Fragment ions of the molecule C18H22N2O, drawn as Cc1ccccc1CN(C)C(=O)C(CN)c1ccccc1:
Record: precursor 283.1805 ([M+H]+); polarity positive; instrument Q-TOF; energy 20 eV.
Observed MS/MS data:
105.071 <100>, 120.082 <6>, 134.097 <24>, 136.113 <21>, 149.084 <2>, 150.093 <19>, 195.118 <10>, 254.155 <20>, 266.154 <90>, 283.181 <48>
CCS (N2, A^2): 170.3
